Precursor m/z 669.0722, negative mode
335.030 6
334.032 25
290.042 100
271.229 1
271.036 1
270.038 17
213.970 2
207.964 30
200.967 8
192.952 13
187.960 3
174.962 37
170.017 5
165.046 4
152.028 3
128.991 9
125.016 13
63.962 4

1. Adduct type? [2M-H]-
2. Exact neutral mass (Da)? 335.0394
3. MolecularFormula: C13H15ClFNO4S
4. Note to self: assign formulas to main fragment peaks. 290.042 C12H14ClFNO2S-, 207.964 C6H4ClFNO2S-, 128.991 C6H3ClF-, 63.962 O2S-
5. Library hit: rac-(2R,4R)-1-(3-chloro-2-fluorobenzenesulfonyl)-2-methylpiperidine-4-carboxylic acid
6. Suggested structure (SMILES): CC1CC(C(=O)O)CCN1S(=O)(=O)c1cccc(Cl)c1F
7. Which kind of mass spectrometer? Bruker timsTOF Pro 2
8. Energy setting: 60 eV
9. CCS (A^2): 233.7
